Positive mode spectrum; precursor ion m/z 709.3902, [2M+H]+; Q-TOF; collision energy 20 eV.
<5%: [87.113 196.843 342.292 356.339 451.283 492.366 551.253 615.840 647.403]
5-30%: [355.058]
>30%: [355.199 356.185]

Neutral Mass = 354.1917
Formula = C17H22N8O
